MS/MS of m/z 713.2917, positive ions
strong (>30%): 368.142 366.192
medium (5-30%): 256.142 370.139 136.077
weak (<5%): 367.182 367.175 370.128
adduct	[2M+Na]+
formula	C18H23N3O2S
fragments	136.077 C8H10NO+
smiles	c1(C(C)(C)C)ncc(C(=O)Nc2ccc(C(=O)NCC)cc2C)s1
instrument	Bruker timsTOF Pro 2
collision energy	stepped 20/40/60 eV
ccs	278.6
